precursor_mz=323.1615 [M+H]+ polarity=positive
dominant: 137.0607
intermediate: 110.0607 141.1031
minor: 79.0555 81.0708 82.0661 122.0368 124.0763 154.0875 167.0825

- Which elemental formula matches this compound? C16H22N2O5
- Annotated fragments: 141.1031 C7H13N2O+, 137.0607 C8H9O2+, 124.0763 C7H10NO+, 110.0607 C6H8NO+, 82.0661 C5H8N+, 81.0708 C6H9+
- Does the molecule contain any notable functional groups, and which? carboxylic acid; amide; piperidine; furan
- Suggested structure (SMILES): CCc1oc(C(=O)N2CC(C(=O)NC)CCC2C(=O)O)cc1C
- Name: (2S,5S)-1-(5-ethyl-4-methylfuran-2-carbonyl)-5-(methylcarbamoyl)piperidine-2-carboxylic acid
- Which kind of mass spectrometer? Bruker timsTOF Pro 2
- Collision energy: 40 eV
- CCS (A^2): 172.4
